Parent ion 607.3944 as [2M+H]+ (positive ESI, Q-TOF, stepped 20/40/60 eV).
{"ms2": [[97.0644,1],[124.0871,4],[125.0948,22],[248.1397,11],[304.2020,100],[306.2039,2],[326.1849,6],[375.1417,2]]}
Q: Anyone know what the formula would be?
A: C17H25N3O2
Q: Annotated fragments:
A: 304.2020 C17H26N3O2+, 248.1397 C13H18N3O2+, 124.0871 C6H10N3+
Q: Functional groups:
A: methoxy, benzene ring
Q: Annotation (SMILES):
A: CCn1c(C)nnc1COc1ccc(OC)cc1C(C)(C)C
